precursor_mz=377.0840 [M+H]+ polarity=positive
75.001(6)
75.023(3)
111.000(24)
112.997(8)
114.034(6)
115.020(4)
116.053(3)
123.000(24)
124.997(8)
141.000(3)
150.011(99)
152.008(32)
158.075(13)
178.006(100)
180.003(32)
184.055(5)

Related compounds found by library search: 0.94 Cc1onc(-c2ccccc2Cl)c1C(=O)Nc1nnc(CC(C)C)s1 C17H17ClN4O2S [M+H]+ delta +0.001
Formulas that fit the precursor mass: C17H17ClN4O2S (+1.7 ppm), C14H15ClF6N2O (-2.6 ppm), C11H13FN6O8 (-3.1 ppm), C14H21Cl2F3N2S (+3.4 ppm); 170 CHNOPSFCl formulas within 10 ppm
State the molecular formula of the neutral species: C17H17ClN4O2S
Structure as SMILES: c1cccc(-c2noc(C)c2C(=O)Nc2nnc(CCCC)s2)c1Cl
Instrument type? Bruker timsTOF Pro 2
CE: 60 eV
CCS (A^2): 188.8
